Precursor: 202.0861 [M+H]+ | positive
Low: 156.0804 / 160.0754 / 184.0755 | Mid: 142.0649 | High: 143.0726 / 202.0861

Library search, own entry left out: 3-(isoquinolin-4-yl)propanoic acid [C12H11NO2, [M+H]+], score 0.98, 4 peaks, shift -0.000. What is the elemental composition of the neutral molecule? C12H11NO2. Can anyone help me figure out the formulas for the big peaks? 156.0804 C11H10N+, 143.0726 C10H9N+, 142.0649 C10H8N+. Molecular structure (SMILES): O=C(O)CCc1cnc2ccccc2c1. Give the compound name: 3-(QUINOLIN-3-YL)PROPANOIC ACID. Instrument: Orbitrap ID-X. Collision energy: NCE 45.
